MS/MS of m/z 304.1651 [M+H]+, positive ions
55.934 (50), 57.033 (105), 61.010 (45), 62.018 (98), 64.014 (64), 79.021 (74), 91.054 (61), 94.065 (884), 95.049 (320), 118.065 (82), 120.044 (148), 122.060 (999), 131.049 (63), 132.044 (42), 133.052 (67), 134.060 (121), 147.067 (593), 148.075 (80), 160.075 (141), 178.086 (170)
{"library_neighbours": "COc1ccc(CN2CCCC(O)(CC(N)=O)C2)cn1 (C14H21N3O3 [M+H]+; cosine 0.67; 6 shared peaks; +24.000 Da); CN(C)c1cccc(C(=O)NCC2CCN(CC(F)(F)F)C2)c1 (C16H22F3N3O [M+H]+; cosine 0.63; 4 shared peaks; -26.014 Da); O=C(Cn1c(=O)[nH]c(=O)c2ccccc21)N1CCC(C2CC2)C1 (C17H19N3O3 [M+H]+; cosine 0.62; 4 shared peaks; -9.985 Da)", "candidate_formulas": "C13H25ClF3NO (+0.5 ppm), C11H22ClN7O (+1.3 ppm), C16H21N3O3 (-1.5 ppm), C8H23ClFN7O2 (-2.5 ppm), C11H21F4N3O2 (+2.8 ppm); 12 CHNOPSFCl formulas within 5 ppm", "formula": "C16H21N3O3", "fragments": "178.086 C10H12NO2+; 160.075 C10H10NO+; 147.067 C9H9NO+; 134.060 C8H8NO+; 122.060 C7H8NO+; 120.044 C7H6NO+; 95.049 C6H7O+; 94.065 C6H8N+", "groups": "alcohol; aniline nitrogen; benzene ring", "smiles": "O1c2ccccc2N(Cc2nc(CC(C)C)no2)CC1CO", "name": "(4-{[3-(2-methylpropyl)-1,2,4-oxadiazol-5-yl]methyl}-3,4-dihydro-2H-1,4-benzoxazin-2-yl)methanol", "instrument": "Orbitrap ID-X", "collision_energy": "60% (normalized)"}
